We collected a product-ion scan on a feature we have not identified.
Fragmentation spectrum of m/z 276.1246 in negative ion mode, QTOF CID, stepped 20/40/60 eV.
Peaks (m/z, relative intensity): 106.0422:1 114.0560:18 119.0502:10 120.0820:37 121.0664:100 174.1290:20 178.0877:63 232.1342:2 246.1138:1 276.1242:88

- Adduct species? [M-H]-
- Monoisotopic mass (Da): 277.1314
- Give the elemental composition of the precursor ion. C15H18NO4-
- Fragment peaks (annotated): 178.0877 C10H12NO2-; 174.1290 C12H16N-; 121.0664 C8H9O-; 120.0820 C8H10N-; 114.0560 C5H8NO2-
- Determine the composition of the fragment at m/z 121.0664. C8H9O-
- Which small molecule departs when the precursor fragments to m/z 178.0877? C5H6O2
- Which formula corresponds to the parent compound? C15H19NO4
- Degree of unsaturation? 7
- List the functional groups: carboxylic acid; amide; benzene ring; pyrrolidine
- SMILES: O=C(COc1ccc(C)c(C)c1)N1CCC(C(=O)O)C1
